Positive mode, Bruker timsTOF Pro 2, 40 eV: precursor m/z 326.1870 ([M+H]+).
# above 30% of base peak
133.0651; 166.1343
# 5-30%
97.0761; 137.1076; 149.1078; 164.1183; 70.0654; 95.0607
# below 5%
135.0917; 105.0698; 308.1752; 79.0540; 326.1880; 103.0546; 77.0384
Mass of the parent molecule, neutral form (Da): 325.1790. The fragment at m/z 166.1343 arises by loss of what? C10H8O2. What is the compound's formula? C19H23N3O2. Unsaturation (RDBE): 10. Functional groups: amide; benzene ring; piperidine; pyrazole. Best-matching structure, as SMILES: Cc1cc(C2CCCN(C(=O)Cc3ccc4c(c3)CCO4)C2)n[nH]1. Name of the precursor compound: 2-(2,3-dihydro-1-benzofuran-5-yl)-1-[3-(5-methyl-1H-pyrazol-3-yl)piperidin-1-yl]ethan-1-one.
